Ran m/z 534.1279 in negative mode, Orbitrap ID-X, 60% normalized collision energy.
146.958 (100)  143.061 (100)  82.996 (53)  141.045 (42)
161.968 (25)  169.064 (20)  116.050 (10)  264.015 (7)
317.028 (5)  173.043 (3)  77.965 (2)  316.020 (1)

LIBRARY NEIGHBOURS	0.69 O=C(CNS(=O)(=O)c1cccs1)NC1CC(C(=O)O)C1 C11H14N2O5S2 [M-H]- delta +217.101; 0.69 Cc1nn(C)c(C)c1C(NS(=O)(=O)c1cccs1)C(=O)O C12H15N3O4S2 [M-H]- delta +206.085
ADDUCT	[M+HCOO]-
CANDIDATE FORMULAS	C25H23N5O2S2 (+0.8 ppm), C30H20FN3OS (-2.9 ppm), C15H30F3NO9S2 (-3.5 ppm), C20H23F3N3O6P (+4.2 ppm), C22H29Cl2NO7 (-4.9 ppm); 187 CHNOPSFCl formulas within 5 ppm
FORMULA	C25H23N5O2S2
PRECURSOR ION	C26H24N5O4S2-
FRAGMENTS	264.015 C12H10NO2S2-, 161.968 C4H4NO2S2-, 146.958 C4H3O2S2-, 116.050 C8H6N-, 82.996 C4H3S-
CLASS	1,4-benzodiazepines
SMILES	N#Cc1ccc2c(c1)CN(S(=O)(=O)c1cccs1)C(Cc1ccccc1)CN2Cc1cnc[nH]1
